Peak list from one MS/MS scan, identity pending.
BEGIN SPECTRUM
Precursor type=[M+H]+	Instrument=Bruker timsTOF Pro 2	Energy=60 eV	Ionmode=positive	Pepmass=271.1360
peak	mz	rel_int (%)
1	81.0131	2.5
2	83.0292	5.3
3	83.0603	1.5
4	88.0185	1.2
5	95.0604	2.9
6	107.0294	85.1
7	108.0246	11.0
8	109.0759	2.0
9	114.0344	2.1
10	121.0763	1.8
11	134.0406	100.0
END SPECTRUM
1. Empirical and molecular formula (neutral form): C15H15FN4
2. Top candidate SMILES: Cc1cnn(C2CN(Cc3ccc(C#N)cc3F)C2)c1
